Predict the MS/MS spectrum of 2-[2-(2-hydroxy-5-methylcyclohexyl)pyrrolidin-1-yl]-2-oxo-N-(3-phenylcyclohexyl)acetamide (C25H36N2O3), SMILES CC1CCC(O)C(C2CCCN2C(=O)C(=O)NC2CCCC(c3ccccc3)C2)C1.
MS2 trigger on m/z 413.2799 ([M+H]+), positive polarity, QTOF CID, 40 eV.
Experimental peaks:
149.1331 / 100, 91.0548 / 69, 166.1598 / 63, 81.0708 / 34, 93.0704 / 33, 107.0861 / 27, 70.0661 / 18, 159.1175 / 14
